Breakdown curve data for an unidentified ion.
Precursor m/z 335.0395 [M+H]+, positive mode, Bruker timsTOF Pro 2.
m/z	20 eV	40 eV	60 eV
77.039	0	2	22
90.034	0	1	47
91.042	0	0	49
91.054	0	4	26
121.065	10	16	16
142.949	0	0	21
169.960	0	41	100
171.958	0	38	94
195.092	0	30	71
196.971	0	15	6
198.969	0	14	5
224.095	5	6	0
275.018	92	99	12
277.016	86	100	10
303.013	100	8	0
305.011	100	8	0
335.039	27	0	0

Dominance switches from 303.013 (C14H12BrN2O+) to 169.960 (C6H5BrN+) across the collision energy range.
{"formula": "C15H15BrN2O2", "smiles": "COC(C(=O)Nc1ncc(C)cc1Br)c1ccccc1"}
